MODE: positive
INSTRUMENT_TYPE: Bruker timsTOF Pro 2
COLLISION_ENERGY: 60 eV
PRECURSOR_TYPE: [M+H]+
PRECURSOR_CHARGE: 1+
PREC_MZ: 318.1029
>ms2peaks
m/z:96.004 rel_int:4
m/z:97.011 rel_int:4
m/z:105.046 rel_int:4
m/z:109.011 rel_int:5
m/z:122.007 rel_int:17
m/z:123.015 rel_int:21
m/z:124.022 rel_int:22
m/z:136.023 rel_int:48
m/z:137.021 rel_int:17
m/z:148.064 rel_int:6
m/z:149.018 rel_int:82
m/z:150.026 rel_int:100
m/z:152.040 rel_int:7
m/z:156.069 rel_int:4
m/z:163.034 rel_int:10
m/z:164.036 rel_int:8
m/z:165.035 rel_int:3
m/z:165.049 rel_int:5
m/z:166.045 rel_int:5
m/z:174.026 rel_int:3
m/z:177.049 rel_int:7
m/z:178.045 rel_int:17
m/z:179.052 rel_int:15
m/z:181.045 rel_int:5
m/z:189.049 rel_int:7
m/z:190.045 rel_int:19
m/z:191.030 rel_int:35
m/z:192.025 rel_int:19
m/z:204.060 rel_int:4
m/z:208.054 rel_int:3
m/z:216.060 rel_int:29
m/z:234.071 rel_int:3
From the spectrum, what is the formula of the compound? C14H15N5O2S
Canonical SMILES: Cc1nnc(C2CC(O)CN2c2ncnc3sc(C)cc23)o1
